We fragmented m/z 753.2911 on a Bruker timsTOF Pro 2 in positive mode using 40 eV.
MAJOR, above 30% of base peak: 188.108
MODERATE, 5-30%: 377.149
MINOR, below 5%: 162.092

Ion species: [2M+H]+
Monoisotopic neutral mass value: 376.1423
Formula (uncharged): C22H20N2O4
Fragmentation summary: 377.149 C22H21N2O4+, 188.108 C12H14NO+
Molecular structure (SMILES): CC(NC(=O)c1cc(=O)c2ccccc2o1)c1ccc(N2CCCC2=O)cc1
